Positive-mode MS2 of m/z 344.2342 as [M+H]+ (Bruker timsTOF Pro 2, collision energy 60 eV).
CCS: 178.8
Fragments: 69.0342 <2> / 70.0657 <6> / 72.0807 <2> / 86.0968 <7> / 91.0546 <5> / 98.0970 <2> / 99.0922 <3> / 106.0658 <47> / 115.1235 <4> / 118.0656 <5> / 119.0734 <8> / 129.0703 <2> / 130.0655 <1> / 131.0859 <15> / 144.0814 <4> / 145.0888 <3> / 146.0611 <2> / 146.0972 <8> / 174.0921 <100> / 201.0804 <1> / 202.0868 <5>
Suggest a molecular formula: C20H29N3O2
Elucidated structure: CCN(CC)C1CCN(C(=O)Cc2ccc(N3CCCC3=O)cc2)C1
